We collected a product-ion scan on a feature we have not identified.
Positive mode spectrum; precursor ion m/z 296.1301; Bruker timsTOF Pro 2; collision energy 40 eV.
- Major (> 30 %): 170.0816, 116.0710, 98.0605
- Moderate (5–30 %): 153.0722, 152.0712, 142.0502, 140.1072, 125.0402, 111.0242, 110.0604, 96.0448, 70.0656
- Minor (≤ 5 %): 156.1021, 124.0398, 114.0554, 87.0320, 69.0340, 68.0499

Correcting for [M+H]+, the parent compound comes out at 296.1301 - 1.0073 = 295.1228 Da.
Accurate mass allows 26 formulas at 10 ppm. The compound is C15H18FNO4 (+2.8 ppm, 7 rings plus double bonds).
Which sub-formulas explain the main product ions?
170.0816 C8H12NO3+, loss of C7H7FO
153.0722 C9H10FO+, loss of C6H9NO3
142.0502 C6H8NO3+, loss of C9H11FO
125.0402 C7H6FO+, loss of C8H13NO3
116.0710 C5H10NO2+, loss of C10H9FO2
111.0242 C6H4FO+, loss of C9H15NO3
110.0604 C6H8NO+, loss of C9H11FO3
98.0605 C5H8NO+, loss of C10H11FO3
70.0656 C4H8N+, loss of C11H11FO4; pyrrolinium (proline/pyrrolidine immonium)
The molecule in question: 1-[2-(2-fluorophenoxy)butanoyl]pyrrolidine-3-carboxylic acid (C15H18FNO4), SMILES CCC(Oc1ccccc1F)C(=O)N1CCC(C(=O)O)C1.
